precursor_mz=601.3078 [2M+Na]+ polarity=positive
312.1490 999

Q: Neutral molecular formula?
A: C16H20FN3O
Q: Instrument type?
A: Bruker timsTOF Pro 2
Q: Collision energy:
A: 40 eV
Q: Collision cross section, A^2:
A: 238.4
